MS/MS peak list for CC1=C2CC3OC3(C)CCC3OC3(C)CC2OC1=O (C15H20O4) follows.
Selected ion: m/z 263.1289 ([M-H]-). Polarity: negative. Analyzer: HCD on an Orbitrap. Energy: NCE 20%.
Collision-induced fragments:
{"Mz": [263.1274, 219.1381, 201.1279, 151.1127, 177.1280], "height": [100, 96, 8, 6, 6], "label": ["C15H19O4-", "C14H19O2-", "C14H17O-", "", "C12H17O-"]}
